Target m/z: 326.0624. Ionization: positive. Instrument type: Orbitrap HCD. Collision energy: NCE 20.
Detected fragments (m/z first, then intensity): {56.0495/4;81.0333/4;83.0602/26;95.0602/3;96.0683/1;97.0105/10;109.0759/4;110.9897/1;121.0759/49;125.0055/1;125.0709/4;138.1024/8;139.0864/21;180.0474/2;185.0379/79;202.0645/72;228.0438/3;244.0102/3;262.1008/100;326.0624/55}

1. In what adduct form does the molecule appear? [M+H]+
2. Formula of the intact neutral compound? C13H15N3O3S2
3. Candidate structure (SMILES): Cn1ccnc1S(=O)(=O)C1CN(C(=O)Cc2ccsc2)C1
